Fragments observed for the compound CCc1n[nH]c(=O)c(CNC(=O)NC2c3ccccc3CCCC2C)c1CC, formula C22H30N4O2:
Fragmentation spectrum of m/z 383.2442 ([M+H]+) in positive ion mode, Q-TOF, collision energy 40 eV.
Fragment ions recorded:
Moderate [5-30%] at m/z 137.1077 [C8H13N2+] 159.1173 [C12H15+] 182.1296 [C9H16N3O+] 208.1086 [C10H14N3O2+].
Intense [above 30% of base peak] at m/z 117.0703 [C9H9+] 165.1028 [C9H13N2O+].
